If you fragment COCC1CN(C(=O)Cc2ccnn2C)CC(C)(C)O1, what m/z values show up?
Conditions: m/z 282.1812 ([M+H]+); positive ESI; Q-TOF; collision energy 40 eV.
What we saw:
Peak,Peak m/z,INTENSITY [%],Annotation
1,84.0817,29,C5H10N+
2,86.0975,5,C5H12N+
3,95.0611,100,C5H7N2+
4,110.0973,12,C7H12N+
5,123.0560,87,C6H7N2O+
6,128.1077,11,C7H14NO+
7,149.1086,13,
8,160.1340,16,C8H18NO2+
Ion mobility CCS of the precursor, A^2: 173.1
